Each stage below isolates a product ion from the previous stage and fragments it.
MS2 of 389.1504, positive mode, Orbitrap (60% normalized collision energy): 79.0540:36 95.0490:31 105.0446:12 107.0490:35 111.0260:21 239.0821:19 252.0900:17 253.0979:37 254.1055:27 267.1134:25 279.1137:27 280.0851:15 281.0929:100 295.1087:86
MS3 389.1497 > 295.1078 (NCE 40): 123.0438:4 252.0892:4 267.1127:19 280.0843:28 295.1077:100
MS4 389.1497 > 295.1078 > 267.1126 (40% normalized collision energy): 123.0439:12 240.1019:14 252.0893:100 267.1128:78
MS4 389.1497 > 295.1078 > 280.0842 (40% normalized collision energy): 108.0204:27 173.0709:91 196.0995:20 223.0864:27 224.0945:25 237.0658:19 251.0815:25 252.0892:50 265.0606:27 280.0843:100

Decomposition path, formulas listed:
C23H21N2O4+ -(C6H6O)-> C17H15N2O3+ -(CO)-> C16H15N2O2+
C23H21N2O4+ -(C6H6O)-> C17H15N2O3+ -(CH3)-> C16H12N2O3+
{"adduct": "[M+H]+", "formula": "C23H20N2O4", "name": "N-[3-(5-methoxy-1,3-benzoxazol-2-yl)-2-methylphenyl]-2-phenoxyacetamide", "smiles": "COc1ccc2oc(-c3cccc(NC(=O)COc4ccccc4)c3C)nc2c1"}
